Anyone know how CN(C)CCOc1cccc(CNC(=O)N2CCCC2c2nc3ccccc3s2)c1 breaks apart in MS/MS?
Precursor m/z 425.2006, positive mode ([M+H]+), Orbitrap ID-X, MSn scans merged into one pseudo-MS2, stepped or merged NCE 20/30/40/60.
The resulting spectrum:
<mz_array>205.080 136.022 70.065 221.129 72.081 231.059 188.053 425.201 109.011 175.045 178.123 65.039 186.037 71.073 44.050 173.030</mz_array>
<intensity_array>100 97 89 46 17 16 16 16 8 6 6 6 6 4 4 4</intensity_array>
<ion>"C11H13N2S+" "C7H6NS+" "C4H8N+" "C12H17N2O2+" "C4H10N+" "C12H11N2OS+" "C11H10NS+" "C23H29N4O2S+" "" "C10H9NS+" "C11H16NO+" "C5H5+" "C11H8NS+" "C4H9N+" "C2H6N+" "C10H7NS+"</ion>
